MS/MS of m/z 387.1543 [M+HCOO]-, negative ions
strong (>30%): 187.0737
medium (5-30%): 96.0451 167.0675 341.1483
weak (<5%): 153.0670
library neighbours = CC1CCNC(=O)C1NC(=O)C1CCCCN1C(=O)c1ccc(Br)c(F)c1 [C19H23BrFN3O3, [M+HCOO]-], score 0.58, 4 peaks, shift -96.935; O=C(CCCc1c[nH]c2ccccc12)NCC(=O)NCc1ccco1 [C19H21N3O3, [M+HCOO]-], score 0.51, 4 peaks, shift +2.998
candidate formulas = C12H27N2O7P (+1.5 ppm), C14H22F4N2O3 (-1.6 ppm), C17H21F3N2O2 (+1.7 ppm), C16H27N2O2PS (+8.8 ppm); 55 CHNOPSFCl formulas within 10 ppm
formula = C17H21F3N2O2
precursor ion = C18H22F3N2O4-
fragments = 341.1483 C17H20F3N2O2-; 187.0737 C10H10F3-; 167.0675 C10H9F2-
smiles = C(F)(F)(F)c1cccc(C(C)(C)CNC(=O)C2CCC(=O)NC2)c1
instrument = Bruker timsTOF Pro 2
collision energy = 40 eV
ccs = 189.0
